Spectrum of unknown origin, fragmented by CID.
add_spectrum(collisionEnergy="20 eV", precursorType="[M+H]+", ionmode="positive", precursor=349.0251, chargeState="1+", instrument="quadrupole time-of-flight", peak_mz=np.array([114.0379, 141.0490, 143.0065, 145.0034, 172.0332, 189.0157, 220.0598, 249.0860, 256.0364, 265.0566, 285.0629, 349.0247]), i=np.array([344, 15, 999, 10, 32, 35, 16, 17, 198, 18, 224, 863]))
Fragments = 143.0065 C7H5ClF+
Formula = C13H14ClFN2O2S2
Rdbe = 7
Smiles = Cc1cnc(CCNS(=O)(=O)Cc2cc(Cl)ccc2F)s1
